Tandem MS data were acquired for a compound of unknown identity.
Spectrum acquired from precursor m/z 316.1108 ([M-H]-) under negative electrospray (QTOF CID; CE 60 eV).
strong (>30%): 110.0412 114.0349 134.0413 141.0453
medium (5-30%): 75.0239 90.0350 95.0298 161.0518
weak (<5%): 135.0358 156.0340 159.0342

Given [M-H]-, one obtains M = 316.1108 + 1.0073 = 317.1181 Da.
Of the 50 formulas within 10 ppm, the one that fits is C16H16FN3O3 (+1.6 ppm, RDBE 10).
Product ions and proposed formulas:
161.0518 C9H6FN2-, loss of C7H9NO3
141.0453 C9H5N2-, loss of C7H10FNO3
95.0298 C6H4F-, loss of C10H11N3O3
90.0350 C6H4N-, loss of C10H11FN2O3
75.0239 C6H3-, loss of C10H12FN3O3
Our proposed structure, O=C(O)CC1CCCN1C(=O)c1cnn(-c2ccccc2F)c1, matches the formula C16H16FN3O3.
